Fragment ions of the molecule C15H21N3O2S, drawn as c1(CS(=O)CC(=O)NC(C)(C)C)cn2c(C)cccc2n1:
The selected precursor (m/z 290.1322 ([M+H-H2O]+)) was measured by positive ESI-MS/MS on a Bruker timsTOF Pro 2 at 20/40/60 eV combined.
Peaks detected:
mz_array = [145.0768,290.1324,119.0612,117.0457,92.0496,189.0478,234.0695]
intensity_array = [1.00,0.59,0.22,0.10,0.09,0.03,0.03]
annotation = ["C9H9N2+","C15H20N3OS+","C7H7N2+","C7H5N2+","","C10H9N2S+","C11H12N3OS+"]
